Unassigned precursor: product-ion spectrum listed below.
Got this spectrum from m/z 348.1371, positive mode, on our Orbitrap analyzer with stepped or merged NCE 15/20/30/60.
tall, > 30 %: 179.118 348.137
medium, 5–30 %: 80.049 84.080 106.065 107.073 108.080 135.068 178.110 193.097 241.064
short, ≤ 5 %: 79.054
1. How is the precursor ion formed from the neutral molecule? [M+H]+
2. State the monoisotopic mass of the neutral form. 347.1304
3. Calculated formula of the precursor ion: C17H22N3O3S+
4. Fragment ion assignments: 241.064 C10H13N2O3S+; 179.118 C10H15N2O+; 107.073 C7H9N+; 106.065 C7H8N+; 84.080 C5H10N+
5. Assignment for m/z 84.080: C5H10N+
6. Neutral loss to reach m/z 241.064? C7H9N
7. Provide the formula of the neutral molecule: C17H21N3O3S
8. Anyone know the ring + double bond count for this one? 9
9. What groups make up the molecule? lactam, aniline nitrogen, sulfonamide, benzene ring
10. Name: 2-ETHYL-N-(3-METHYLPHENYL)-1-OXO-1H,2H,3H,4H,5H-PYRROLO[1,2-A][1,4]DIAZEPINE-8-SULFONAMIDE
11. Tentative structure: CCN1CCCn2cc(S(=O)(=O)Nc3cccc(C)c3)cc2C1=O
